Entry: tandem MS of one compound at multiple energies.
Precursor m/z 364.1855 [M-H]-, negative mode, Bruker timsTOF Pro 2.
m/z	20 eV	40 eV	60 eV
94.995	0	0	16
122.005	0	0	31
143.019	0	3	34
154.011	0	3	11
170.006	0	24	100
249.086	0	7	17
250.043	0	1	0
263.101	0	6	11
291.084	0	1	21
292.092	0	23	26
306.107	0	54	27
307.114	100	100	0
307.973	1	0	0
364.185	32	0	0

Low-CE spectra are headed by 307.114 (C15H15F2N3O2-); high-CE spectra are headed by 170.006 (C7H2F2NO2-).
Fragment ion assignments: 307.114 C15H15F2N3O2-; 306.107 C15H14F2N3O2-; 292.092 C14H12F2N3O2-; 263.101 C14H13F2N2O-; 170.006 C7H2F2NO2-; 154.011 C7H2F2NO-; 143.019 C6H3F2NO-; 122.005 C6HFNO-
Which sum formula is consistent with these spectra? C19H25F2N3O2
Resolved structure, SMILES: c1(C(C)(C)C)nn(C)cc1C(=O)Nc1cc(F)c(OC(C)(C)C)c(F)c1
